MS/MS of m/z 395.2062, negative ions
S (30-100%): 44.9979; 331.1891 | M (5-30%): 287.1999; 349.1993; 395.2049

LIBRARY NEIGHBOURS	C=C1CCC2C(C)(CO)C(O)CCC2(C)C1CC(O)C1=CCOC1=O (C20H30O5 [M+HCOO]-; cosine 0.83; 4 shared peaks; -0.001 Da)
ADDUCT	[M+HCOO]-
CANDIDATE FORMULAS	C18H29F3O3 (+3.2 ppm), C20H30O5 (-3.8 ppm), C16H26N6O3 (+3.9 ppm); 12 CHNOPSFCl formulas within 5 ppm
FORMULA	C20H30O5
NEUTRAL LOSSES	CH2O2 (formic acid from the adduct) to 349.1993
NP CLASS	Terpenoids > Diterpenoids
NAME	Andropanolide
SMILES	C1(O)CCC2(C)C(CC=C3C(=O)OCC3O)C(=C)CCC2C1(C)CO
INSTRUMENT	Orbitrap ID-X
COLLISION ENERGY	NCE 15
